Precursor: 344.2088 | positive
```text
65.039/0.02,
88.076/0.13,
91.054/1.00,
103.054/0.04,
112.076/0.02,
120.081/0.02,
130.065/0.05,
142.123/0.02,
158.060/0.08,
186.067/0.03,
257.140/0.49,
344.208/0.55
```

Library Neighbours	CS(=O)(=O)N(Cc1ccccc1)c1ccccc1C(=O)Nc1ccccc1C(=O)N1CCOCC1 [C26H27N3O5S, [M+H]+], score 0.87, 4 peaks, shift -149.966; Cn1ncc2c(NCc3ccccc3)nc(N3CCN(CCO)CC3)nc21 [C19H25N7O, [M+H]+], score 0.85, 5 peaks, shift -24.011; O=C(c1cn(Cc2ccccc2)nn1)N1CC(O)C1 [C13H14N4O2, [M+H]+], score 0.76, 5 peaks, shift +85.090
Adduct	[M+H]+
Formula	C18H25N5O2
Fragments	257.140 C14H17N4O+, 91.054 C7H7+, 88.076 C4H10NO+
Smiles	CC(C)(CNC(=O)c1cn(Cc2ccccc2)nn1)N1CCOCC1
Instrument	Bruker timsTOF Pro 2
Collision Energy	stepped 20/40/60 eV
Ccs	187.8
